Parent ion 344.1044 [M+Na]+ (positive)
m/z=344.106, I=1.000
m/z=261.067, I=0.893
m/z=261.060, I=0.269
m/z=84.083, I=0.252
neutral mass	321.1147
formula	C15H19N3O3S
precursor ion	C15H19N3NaO3S+
fragments	261.067 C11H14N2NaO2S+
smiles	Cc1cc(CNc2cccc3c2CCN(S(C)(=O)=O)C3)no1
name	2-methanesulfonyl-N-[(5-methyl-1,2-oxazol-3-yl)methyl]-1,2,3,4-tetrahydroisoquinolin-5-amine
instrument	Bruker timsTOF Pro 2
collision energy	20 eV
ccs	171.6
